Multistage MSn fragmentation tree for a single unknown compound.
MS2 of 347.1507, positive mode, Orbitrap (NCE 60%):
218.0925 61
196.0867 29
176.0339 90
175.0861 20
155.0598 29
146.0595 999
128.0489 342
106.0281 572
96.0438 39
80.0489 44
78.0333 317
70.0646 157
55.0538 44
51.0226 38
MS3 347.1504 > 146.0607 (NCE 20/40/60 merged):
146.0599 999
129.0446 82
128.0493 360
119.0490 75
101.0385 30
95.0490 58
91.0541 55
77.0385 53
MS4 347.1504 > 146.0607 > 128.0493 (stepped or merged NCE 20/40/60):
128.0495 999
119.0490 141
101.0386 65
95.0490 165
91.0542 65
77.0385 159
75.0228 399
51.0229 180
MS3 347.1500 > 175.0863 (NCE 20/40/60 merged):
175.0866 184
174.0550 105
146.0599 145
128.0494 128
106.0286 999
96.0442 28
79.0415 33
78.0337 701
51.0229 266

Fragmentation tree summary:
C20H19N4O2+ -(C11H11N3O)-> C9H8NO+ -(H2O)-> C9H6N+
C20H19N4O2+ -(C10H8N2O)-> C10H11N2O+
Question: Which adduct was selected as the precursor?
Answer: [M+H]+
Question: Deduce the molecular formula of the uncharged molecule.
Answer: C20H18N4O2
Question: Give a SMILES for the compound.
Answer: C1CN(C(=O)c2ccncc2)CC1NC(=O)c1ccc2ccccc2n1
